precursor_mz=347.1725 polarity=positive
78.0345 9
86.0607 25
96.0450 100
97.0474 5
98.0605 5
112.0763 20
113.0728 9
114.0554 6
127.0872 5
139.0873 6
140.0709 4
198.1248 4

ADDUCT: [M+H]+
NEUTRAL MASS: 346.1641
CANDIDATE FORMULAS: C17H22N4O4 (+3.2 ppm), C15H24F2N4OS (+3.9 ppm), C22H22N2O2 (-8.4 ppm), C11H27FN4O5S (-9.8 ppm); 54 CHNOPSFCl formulas within 10 ppm
FORMULA: C17H22N4O4
NAME: 1-{2-[5-(propan-2-yl)-1,3,4-oxadiazol-2-yl]morpholin-4-yl}-2-(pyridin-3-yloxy)propan-1-one
SMILES: CC(Oc1cccnc1)C(=O)N1CCOC(c2nnc(C(C)C)o2)C1
INSTRUMENT: Bruker timsTOF Pro 2
COLLISION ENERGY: 60 eV
CCS: 177.8
